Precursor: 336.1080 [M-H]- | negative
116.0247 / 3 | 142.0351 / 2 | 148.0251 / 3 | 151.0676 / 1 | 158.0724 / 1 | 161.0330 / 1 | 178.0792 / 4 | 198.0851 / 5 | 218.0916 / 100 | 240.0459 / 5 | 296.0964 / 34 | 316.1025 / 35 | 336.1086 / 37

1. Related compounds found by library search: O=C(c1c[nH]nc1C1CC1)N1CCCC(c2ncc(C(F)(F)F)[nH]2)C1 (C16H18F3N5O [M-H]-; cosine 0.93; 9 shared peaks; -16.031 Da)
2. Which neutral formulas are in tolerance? C11H20ClN5O5 (-0.1 ppm), C15H14F3N5O (+0.7 ppm), C14H21F2NO4S (-2.0 ppm); 61 CHNOPSFCl formulas within 10 ppm
3. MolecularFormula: C15H14F3N5O
4. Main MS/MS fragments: 316.1025 C15H12F2N5O-, 296.0964 C15H11FN5O-, 218.0916 C9H11F3N3-, 198.0851 C9H10F2N3-
5. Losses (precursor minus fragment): FH (hydrogen fluoride) to 316.1025
6. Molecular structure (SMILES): N#Cc1cc(C(=O)N2CCCC(c3ncc(C(F)(F)F)[nH]3)C2)c[nH]1
7. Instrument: Bruker timsTOF Pro 2
8. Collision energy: 20/40/60 eV combined
9. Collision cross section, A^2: 176.8
